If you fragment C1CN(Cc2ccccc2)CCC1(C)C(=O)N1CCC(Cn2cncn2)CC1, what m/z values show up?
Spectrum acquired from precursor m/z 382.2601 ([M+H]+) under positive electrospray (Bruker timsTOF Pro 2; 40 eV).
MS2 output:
m/z (Th)|rel_int
91.055|100
275.187|66
96.081|39
382.261|31
188.144|17
216.139|16
98.097|11
290.198|3
126.092|2
CCS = 191.7
